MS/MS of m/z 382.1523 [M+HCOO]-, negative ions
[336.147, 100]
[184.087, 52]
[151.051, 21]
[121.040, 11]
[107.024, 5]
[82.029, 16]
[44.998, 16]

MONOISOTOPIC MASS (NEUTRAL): 337.1539
Formula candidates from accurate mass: C18H19N5O2 (+0.7 ppm), C12H24ClF4N3O (-0.9 ppm), C12H25Cl2N7 (-2.2 ppm), C10H23N7O4S (+2.6 ppm), C13H19F4N5O (+4.5 ppm); 19 CHNOPSFCl formulas within 5 ppm
Best-fit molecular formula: C18H19N5O2
Neutral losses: CH2O2 (formic acid from the adduct) to 336.147
Top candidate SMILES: Cc1oncc1C(=O)NCCn1nc(-c2ccccn2)cc1C1CC1
Instrument: Orbitrap ID-X
CE: NCE 15/20/60 merged
